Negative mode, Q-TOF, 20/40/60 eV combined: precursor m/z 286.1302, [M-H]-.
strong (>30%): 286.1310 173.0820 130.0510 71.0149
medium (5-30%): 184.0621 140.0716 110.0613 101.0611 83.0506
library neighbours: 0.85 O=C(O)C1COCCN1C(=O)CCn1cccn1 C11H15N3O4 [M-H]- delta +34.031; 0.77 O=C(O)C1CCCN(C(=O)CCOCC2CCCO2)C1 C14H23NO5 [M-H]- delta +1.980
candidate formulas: C11H21ClF3N3 (-0.5 ppm), C13H21NO6 (+2.1 ppm), C14H17N5O2 (-2.6 ppm), C9H23ClFN5S (+9.8 ppm); 18 CHNOPSFCl formulas within 10 ppm
formula: C13H21NO6
groups: carboxylic acid, amide, morpholine
smiles: O=C(O)C1COCCN1C(=O)CCOCC1CCCO1
